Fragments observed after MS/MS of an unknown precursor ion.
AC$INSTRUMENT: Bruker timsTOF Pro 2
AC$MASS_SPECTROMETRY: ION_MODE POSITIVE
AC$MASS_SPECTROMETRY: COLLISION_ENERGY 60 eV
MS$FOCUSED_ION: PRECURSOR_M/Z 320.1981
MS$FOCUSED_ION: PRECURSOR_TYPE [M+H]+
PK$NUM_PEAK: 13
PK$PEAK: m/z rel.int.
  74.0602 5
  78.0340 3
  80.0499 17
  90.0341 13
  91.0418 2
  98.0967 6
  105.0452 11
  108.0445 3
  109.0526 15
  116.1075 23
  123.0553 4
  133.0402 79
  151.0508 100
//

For [M+H]+ the neutral molecule weighs 320.1981 - 1.0073 = 319.1908.
Candidates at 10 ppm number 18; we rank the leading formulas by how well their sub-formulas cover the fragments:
C17H25N3O3 +3.9 ppm, 99%
C22H25NO -8.7 ppm, 31%
C12H23F2N7O -7.5 ppm, 28%
C10H22FN9O2 +8.7 ppm, 28%
C10H25N9OS +1.7 ppm, 26%
m/z 151.0508 is explained by C17H25N3O3 as C7H7N2O2+; no subformula of C22H25NO matches it.
Of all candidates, C17H25N3O3 explains the product ions best (+3.9 ppm, RDBE 7).
Peak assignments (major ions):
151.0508 C7H7N2O2+, loss of C10H19NO
133.0402 C7H5N2O+, loss of C10H21NO2
116.1075 C6H14NO+, loss of C11H12N2O2
109.0526 C6H7NO+, loss of C11H19N2O2
105.0452 C6H5N2+, loss of C11H21NO3
98.0967 C6H12N+, loss of C11H14N2O3
90.0341 C6H4N+, loss of C11H22N2O3
80.0499 C5H6N+, loss of C12H20N2O3
74.0602 C3H8NO+, loss of C14H18N2O2
Fragments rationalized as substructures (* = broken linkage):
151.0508 *Oc1cc(CNC(*)=O)ccn1
133.0402 *C(=O)NCc1ccnc(*)c1
116.1075 *N1CCOC(CC)C1
105.0452 *NCc1ccnc(*)c1
Annotation: CCC1CN(C(=O)NCc2ccnc(OCC3CC3)c2)CCO1, C17H25N3O3
